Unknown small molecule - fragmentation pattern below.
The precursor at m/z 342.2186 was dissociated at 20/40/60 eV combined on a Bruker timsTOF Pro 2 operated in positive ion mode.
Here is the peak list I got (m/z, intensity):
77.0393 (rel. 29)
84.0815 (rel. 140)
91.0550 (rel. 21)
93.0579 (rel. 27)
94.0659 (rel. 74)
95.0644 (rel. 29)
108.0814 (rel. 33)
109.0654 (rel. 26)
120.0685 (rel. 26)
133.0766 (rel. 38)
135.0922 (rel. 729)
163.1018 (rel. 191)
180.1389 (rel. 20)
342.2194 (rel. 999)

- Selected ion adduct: [M+H]+
- Give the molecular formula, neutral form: C20H27N3O2
- Enter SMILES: CCc1ccc(C2CCCCN2C(=O)C2CCc3cnn(C)c3C2)o1
